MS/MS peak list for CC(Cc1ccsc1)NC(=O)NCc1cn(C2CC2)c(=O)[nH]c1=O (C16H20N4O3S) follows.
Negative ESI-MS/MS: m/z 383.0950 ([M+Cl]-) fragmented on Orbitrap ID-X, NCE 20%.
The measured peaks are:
intermediate, 5-30%	304.112
dominant, 30-100%	180.077,347.117
